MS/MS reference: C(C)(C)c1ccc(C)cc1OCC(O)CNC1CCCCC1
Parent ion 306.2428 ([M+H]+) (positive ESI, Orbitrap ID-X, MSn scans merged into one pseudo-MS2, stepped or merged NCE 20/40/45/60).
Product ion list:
["306.243","100" C19H32NO2+ / "147.080","29" C10H11O+ / "189.127","29" C13H17O+ / "55.054","25" C4H7+ / "74.060","19" C3H8NO+ / "119.085","19" C9H11+ / "91.054","18" C7H7+ / "56.049","17" C3H6N+ / "83.085","10" C6H11+ / "224.165","9" C13H22NO2+ / "117.070","7" C9H9+ / "128.107","6" C7H14NO+ / "109.065","5" C7H9O+ / "163.112","5" C11H15O+ / "121.065","5" C8H9O+ / "65.038","4" C5H5+ / "105.070","3" C8H9+ / "132.057","3" C9H8O+ / "103.054","3" C8H7+ / "161.096","3" C11H13O+]
